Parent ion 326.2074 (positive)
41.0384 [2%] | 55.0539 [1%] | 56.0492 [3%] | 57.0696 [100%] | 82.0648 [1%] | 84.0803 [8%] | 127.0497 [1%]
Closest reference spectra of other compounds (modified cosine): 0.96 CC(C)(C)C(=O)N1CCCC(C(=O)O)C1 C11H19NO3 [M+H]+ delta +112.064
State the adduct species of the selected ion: [M+H]+
Q: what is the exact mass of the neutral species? 325.2002
Candidate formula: C16H27N3O4
Main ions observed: 84.0803 C5H10N+; 57.0696 C4H9+
Best-matching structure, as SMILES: COCCN1C(=O)CN(C2CCN(C(=O)C(C)(C)C)CC2)C1=O
Which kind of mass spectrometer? Orbitrap ID-X
CE: 60% (normalized)
